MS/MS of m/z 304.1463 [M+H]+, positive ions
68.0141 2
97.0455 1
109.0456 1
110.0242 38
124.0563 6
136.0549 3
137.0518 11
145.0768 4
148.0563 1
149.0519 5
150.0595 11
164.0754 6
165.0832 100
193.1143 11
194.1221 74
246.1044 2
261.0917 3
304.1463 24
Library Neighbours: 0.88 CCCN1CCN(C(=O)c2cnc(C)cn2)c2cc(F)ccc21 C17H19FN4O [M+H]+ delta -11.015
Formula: C16H18FN3O2
Smiles: CCCN1CCN(C(=O)c2ncoc2C)c2cc(F)ccc21
Name: 6-fluoro-4-(5-methyl-1,3-oxazole-4-carbonyl)-1-propyl-1,2,3,4-tetrahydroquinoxaline
Instrument: Bruker timsTOF Pro 2
Collision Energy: 20/40/60 eV combined
Ccs: 167.4
